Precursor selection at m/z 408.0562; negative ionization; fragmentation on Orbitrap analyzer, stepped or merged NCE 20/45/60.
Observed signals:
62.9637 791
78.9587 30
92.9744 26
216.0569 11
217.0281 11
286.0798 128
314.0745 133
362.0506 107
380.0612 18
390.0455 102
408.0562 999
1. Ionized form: [M-H]-
2. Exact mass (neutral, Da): 409.0651
3. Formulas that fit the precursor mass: C16H10F3N5O5 (+0.2 ppm), C21H13ClFN3O3 (+1.3 ppm), C18H17Cl2F4NO (+2.8 ppm), C14H15F3N3O6P (-3.9 ppm); 111 CHNOPSFCl formulas within 5 ppm
4. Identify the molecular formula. C14H15F3N3O6P
5. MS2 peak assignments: 314.0745 C13H11F3N3O3-, 286.0798 C12H11F3N3O2-, 62.9637 O2P-
6. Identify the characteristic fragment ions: 78.9587 = metaphosphate
7. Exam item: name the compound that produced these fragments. Fanapanel
8. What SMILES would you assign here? O=c1[nH]c2cc(C(F)(F)F)c(N3CCOCC3)cc2n(CP(=O)(O)O)c1=O
